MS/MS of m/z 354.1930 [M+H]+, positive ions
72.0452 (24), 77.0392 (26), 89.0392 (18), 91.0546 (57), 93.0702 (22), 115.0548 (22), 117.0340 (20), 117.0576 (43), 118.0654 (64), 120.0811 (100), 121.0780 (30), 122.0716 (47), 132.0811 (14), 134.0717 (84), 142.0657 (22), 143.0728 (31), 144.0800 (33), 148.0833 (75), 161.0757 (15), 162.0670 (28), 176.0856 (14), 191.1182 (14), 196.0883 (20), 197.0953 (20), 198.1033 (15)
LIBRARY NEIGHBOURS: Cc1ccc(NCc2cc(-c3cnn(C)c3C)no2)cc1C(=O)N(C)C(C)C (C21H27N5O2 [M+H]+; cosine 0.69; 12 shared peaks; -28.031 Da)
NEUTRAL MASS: 353.1852
CANDIDATE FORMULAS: C19H23N5O2 (+1.6 ppm), C14H23F4N5O (+5.2 ppm), C11H28ClN9S (-5.6 ppm), C16H33ClNO3P (-8.3 ppm); 35 CHNOPSFCl formulas within 10 ppm
FORMULA: C19H23N5O2
FRAGMENTS: 134.0717 C7H8N3+; 122.0716 C6H8N3+; 120.0811 C8H10N+; 118.0654 C8H8N+; 91.0546 C7H7+
SMILES: Cc1ccc(C(=O)N(C)C)cc1NCc1cc(-c2cnn(C)c2C)no1
INSTRUMENT: Bruker timsTOF Pro 2
COLLISION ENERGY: 60 eV
CCS: 184.9
